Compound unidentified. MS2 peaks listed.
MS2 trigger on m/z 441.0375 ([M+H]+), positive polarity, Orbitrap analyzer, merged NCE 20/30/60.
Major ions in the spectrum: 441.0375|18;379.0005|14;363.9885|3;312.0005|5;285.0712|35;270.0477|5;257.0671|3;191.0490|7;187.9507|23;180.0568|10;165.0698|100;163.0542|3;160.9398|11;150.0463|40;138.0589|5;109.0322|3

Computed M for [M+H]+: 441.0375 - 1.0073 = 440.0302
Elemental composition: C17H15BrF2N4O3, +1.5 ppm, RDBE 11.
Candidate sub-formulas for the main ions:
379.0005 C15H10BrF2N4O+, loss of C2H6O2
363.9885 C15H9BrF2N3O+, loss of C2H7NO2
187.9507 C6H4BrFN+, loss of C11H12FN3O3
180.0568 C8H7FN3O+, loss of C9H9BrFNO2
The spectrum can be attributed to Binimetinib, C17H15BrF2N4O3, Cn1cnc2c(F)c(Nc3ccc(Br)cc3F)c(C(=O)NOCCO)cc21.
Class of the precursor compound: Benzoic acids and derivatives
